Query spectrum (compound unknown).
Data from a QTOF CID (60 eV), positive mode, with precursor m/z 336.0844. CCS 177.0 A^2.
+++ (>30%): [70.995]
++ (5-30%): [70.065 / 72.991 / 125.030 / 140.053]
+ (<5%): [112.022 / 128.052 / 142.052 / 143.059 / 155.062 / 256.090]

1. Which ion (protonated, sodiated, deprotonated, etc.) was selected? [M+H]+
2. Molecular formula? C15H17N3O2S2
3. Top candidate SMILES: CCCc1nc(CN(c2cccc(C#N)c2)S(C)(=O)=O)cs1
